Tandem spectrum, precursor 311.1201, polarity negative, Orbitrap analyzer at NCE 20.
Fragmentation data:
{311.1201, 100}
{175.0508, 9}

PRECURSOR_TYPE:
[M-H]-
Write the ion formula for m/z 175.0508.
C9H7N2O2-
Interpret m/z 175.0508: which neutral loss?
C9H9F
Identify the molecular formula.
C18H17FN2O2
DBE:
11
SMILES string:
CC(=O)Nc1cccc(NC(=O)C2(c3ccc(F)cc3)CC2)c1
